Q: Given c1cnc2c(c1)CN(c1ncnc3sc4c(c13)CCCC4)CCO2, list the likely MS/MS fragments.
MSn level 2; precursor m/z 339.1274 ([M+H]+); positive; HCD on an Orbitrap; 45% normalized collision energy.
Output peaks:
232.0904 100 C12H14N3S+
108.0442 14 C6H6NO+
205.0795 6
204.0591 5 C10H10N3S+
230.0749 3 C12H12N3S+
80.0492 2 C5H6N+
